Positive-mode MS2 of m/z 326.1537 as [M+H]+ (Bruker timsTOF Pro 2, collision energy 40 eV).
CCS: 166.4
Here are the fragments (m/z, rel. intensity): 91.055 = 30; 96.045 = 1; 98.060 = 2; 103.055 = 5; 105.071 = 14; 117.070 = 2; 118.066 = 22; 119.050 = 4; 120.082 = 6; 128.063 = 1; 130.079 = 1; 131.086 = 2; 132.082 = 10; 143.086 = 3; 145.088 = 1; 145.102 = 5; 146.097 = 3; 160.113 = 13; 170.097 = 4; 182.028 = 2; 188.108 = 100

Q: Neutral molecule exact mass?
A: 325.1460
Q: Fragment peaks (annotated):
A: 188.108 C12H14NO+; 160.113 C11H14N+; 132.082 C9H10N+; 120.082 C8H10N+; 118.066 C8H8N+; 105.071 C8H9+; 103.055 C8H7+; 91.055 C7H7+
Q: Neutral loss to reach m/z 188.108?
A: C3H10N2O2S
Q: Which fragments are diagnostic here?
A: 91.055 = benzyl/tropylium
Q: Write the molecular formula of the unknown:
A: C15H23N3O3S
Q: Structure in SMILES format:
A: CCN(C)S(=O)(=O)NCc1ccc(CN2CCCC2=O)cc1
Q: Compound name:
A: 1-{[4-({[ethyl(methyl)sulfamoyl]amino}methyl)phenyl]methyl}pyrrolidin-2-one
